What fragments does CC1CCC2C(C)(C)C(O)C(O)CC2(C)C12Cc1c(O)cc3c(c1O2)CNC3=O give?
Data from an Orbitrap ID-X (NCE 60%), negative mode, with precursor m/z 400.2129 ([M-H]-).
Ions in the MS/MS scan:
mz,intensity,formula
134.0246,53,C7H4NO2-
148.0402,460,C8H6NO2-
149.0481,57,C8H7NO2-
163.0274,198,C8H5NO3-
176.0350,388,C9H6NO3-
177.0429,999,C9H7NO3-
209.0326,93,
400.2124,82,C23H30NO5-
